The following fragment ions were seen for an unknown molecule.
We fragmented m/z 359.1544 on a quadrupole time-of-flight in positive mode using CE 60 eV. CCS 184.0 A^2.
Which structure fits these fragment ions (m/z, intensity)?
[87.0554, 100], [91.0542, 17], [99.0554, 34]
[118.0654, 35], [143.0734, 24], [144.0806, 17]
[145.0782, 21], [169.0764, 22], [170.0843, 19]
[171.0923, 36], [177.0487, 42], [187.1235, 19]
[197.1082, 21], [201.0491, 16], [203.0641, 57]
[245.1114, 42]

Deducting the [M+H]+ adduct from the precursor gives 359.1544 - 1.0073 = 358.1471 Da.
At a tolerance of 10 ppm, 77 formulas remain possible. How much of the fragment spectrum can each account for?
C15H23FN4O3S -1.0 ppm, 96%
C9H24FN8O2PS +1.9 ppm, 93%
C18H22N4O2S +2.2 ppm, 100%
C16H24FN2O4P +3.8 ppm, 96%
C15H20F2N4O4 +5.2 ppm, 96%
C18H22N4O2S explains the most fragment signal, so it is taken as the formula (+2.2 ppm, 10 rings plus double bonds).
Fragment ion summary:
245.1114 C14H17N2S+, loss of C4H6N2O2
203.0641 C11H11N2S+, loss of C7H12N2O2
187.1235 C12H15N2+, loss of C6H8N2O2S
177.0487 C9H9N2S+, loss of C9H14N2O2
171.0923 C11H11N2+, loss of C7H12N2O2S
170.0843 C11H10N2+, loss of C7H13N2O2S
169.0764 C11H9N2+, loss of C7H14N2O2S
99.0554 C4H7N2O+, loss of C14H16N2OS
87.0554 C3H7N2O+, loss of C15H16N2OS
Conclusion: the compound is c1(SC(C)C(=O)N2CCNC2=O)nccn1-c1ccccc1C(C)C, formula C18H22N4O2S.
